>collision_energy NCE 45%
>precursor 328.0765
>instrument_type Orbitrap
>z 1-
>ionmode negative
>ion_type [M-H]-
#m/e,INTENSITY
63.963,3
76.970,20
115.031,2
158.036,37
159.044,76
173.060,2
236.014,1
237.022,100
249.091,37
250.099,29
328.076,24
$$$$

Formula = C16H15N3O3S
Fragments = 249.091 C15H11N3O-, 237.022 C9H7N3O3S-, 158.036 C8H4N3O-
Smiles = CS(=O)(=O)Nc1ccc2ncn(Cc3ccccc3)c(=O)c2c1
